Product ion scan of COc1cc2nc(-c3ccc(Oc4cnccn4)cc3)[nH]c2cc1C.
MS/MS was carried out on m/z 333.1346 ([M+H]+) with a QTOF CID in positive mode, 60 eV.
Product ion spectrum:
| m/z | rel. int. | ion |
|---|---|---|
| 261.1139 | 100 | C16H13N4+ |
| 289.1088 | 29 | C17H13N4O+ |
| 234.1028 | 16 |  |
| 170.0713 | 13 |  |
| 93.0574 | 13 |  |
| 223.0865 | 12 | C14H11N2O+ |
| 92.0497 | 10 |  |
| 222.0790 | 8 | C14H10N2O+ |
| 193.0766 | 8 | C13H9N2+ |
| 194.0837 | 7 | C13H10N2+ |
| 220.0873 | 7 |  |
| 195.0918 | 7 | C13H11N2+ |
| 169.0655 | 6 |  |
| 211.0866 | 6 | C13H11N2O+ |
| 247.0986 | 5 |  |
| 121.0524 | 5 |  |
| 235.1012 | 5 |  |
| 221.0795 | 5 |  |
| 207.0915 | 4 | C14H11N2+ |
| 273.1140 | 4 | C17H13N4+ |
